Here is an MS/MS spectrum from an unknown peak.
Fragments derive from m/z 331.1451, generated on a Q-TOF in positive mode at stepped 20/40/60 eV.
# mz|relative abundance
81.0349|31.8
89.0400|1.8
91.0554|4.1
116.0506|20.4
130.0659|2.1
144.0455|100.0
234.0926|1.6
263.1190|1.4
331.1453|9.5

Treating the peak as [M+H]+ leaves a neutral of 331.1451 - 1.0073 = 330.1378 Da.
For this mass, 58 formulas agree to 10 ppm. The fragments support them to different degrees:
C18H19FN2O3 -0.4 ppm, 98%
C11H19FN8OS -2.5 ppm, 98%
C12H20FN6O2P +2.7 ppm, 100%
C21H18N2O2 +3.0 ppm, 100%
C11H16F2N8O2 +4.2 ppm, 100%
Result: C21H18N2O2 (+3.0 ppm, RDBE 14). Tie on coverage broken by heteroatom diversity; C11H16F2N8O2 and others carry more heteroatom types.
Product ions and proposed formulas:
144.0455 C9H6NO+, loss of C12H13NO
116.0506 C8H6N+, loss of C13H13NO2
91.0554 C7H7+, loss of C14H12N2O2; benzyl/tropylium
81.0349 C5H5O+, loss of C16H14N2O
Product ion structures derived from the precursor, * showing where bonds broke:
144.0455 *C(=O)c1ccc2cc[nH]c2c1
116.0506 *c1ccc2cc[nH]c2c1
91.0554 *Cc1ccccc1
81.0349 *Cc1ccco1
Final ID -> O=C(c1ccc2cc[nH]c2c1)N(Cc1ccccc1)Cc1ccco1 | C21H18N2O2
